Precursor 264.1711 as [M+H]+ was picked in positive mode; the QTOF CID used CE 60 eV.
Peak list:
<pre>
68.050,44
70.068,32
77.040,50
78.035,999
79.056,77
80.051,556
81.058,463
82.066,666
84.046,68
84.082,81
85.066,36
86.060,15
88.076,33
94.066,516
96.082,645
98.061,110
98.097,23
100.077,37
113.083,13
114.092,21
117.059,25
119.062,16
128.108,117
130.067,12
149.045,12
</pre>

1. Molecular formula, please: C14H21N3O2
2. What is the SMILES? N(C)(CC1CC(OC)CN1C)C(=O)c1ccccn1
